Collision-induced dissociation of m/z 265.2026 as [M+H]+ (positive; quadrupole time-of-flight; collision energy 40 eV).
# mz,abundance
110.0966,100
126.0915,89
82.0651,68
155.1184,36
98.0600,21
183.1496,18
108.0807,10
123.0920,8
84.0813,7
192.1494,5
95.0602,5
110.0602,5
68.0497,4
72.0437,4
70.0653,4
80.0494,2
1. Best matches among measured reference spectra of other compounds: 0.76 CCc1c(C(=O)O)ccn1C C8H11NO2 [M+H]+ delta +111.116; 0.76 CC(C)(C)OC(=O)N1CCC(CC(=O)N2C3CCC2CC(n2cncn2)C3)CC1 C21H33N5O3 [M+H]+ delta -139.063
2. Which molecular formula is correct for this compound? C14H24N4O
3. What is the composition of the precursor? C14H25N4O+
4. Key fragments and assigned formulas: 126.0915 C7H12NO+; 110.0966 C7H12N+; 82.0651 C5H8N+
5. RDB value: 5
6. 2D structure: Cc1nccn1CCCN1CCCC1C(=O)N(C)C
